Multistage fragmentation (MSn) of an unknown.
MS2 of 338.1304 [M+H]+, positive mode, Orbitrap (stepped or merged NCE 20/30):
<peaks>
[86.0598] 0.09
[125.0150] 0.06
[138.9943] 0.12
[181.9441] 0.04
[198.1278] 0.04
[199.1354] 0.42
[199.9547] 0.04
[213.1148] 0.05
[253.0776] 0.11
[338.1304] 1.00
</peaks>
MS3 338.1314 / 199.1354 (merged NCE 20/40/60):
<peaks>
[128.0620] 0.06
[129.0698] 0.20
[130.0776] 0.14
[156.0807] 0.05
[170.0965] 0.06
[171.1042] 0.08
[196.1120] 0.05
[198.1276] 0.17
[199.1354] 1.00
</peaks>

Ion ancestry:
C21H21ClNO+, minus C7H4ClO gives C14H17N+
Give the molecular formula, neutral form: C21H20ClNO
In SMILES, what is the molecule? O=C(C1=C(N2CCCC2)CCc2ccccc21)c1ccccc1Cl
